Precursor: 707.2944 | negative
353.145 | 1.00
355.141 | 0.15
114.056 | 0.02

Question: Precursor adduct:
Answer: [2M-H]-
Question: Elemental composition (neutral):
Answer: C18H24ClFN2O2
Question: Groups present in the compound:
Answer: carboxylic acid; secondary amine; tertiary amine; benzene ring; pyrrolidine; aryl fluoride; aryl chloride
Question: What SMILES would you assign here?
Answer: CC(C)N1CCC(NC(C(=O)O)C2CC2)C1c1ccc(Cl)c(F)c1
Question: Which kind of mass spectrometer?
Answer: Bruker timsTOF Pro 2
Question: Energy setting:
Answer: 40 eV
Question: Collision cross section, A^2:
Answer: 262.1
